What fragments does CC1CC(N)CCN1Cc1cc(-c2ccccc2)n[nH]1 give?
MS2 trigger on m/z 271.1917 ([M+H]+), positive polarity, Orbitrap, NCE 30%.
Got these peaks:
# MAJOR, 30-100%
98.0963,157.0759,254.1650
# MODERATE, 5-30%
271.1918
# MINOR, 0-5%
115.1229,183.0916,186.1025
